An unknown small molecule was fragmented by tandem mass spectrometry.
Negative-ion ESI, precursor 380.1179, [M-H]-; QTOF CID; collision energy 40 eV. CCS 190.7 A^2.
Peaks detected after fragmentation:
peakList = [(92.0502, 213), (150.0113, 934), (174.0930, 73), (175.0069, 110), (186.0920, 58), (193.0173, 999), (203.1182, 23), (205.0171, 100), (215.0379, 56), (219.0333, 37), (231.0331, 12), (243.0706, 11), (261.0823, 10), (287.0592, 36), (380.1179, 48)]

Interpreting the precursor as [M-H]- gives M = 380.1179 + 1.0073, i.e. 381.1252 Da.
Mass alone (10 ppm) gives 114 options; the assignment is C21H20ClN3O2, error +2.0 ppm, RDBE 13.
Major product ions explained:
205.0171 C10H6ClN2O-, loss of C11H13NO
193.0173 C9H6ClN2O-, loss of C12H13NO
175.0069 C9H4ClN2-, loss of C12H15NO2
150.0113 C8H5ClN-, loss of C13H14N2O2
92.0502 C6H6N-, loss of C15H13ClN2O2
Structural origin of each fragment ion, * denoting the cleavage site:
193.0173 *N(*)C(=O)c1cc2cc(Cl)ccc2[nH]1
150.0113 *c1cc2cc(Cl)ccc2[nH]1
92.0502 *Nc1ccccc1
It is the C21H20ClN3O2 compound drawn as O=C(Nc1ccccc1)C1CCCN(C(=O)c2cc3cc(Cl)ccc3[nH]2)C1.
